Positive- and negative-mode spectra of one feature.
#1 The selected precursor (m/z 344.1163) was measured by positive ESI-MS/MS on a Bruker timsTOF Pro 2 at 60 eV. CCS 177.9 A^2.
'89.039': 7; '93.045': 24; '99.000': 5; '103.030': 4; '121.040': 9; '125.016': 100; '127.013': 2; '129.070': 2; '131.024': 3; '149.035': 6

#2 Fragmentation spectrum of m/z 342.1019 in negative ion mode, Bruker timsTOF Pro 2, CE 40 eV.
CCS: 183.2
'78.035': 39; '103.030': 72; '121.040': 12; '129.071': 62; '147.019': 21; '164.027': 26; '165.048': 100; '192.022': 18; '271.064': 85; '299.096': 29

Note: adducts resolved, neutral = 343.1090 from 344.1163 as [M+H]+, 343.1092 from 342.1019 as [M-H]-.
{"formula": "C18H18ClN3O2", "fragments": "from the [M+H]+ precursor, 149.035 C7H5N2O2+; 125.016 C7H6Cl+; 121.040 C6H5N2O+; 93.045 C5H5N2+; 89.039 C7H5+", "smiles": "NC(=O)c1ncccc1C(=O)NCC1(c2ccc(Cl)cc2)CCC1"}
